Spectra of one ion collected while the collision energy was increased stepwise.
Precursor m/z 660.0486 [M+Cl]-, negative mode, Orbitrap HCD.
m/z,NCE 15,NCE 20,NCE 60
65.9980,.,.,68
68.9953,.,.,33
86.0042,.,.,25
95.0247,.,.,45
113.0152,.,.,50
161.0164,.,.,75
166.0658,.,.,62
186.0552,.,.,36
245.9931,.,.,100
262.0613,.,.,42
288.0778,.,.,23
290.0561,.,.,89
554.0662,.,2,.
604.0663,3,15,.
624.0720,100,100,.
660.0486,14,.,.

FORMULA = C26H17ClF9N3O3
CLASS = Naphthalenes / Naphthalenecarboxylic acids and derivatives
SMILES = O=C(CNC(=O)c1ccc(C2=NOC(c3cc(Cl)cc(C(F)(F)F)c3)(C(F)(F)F)C2)c2ccccc12)NCC(F)(F)F
NAME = Afoxolaner
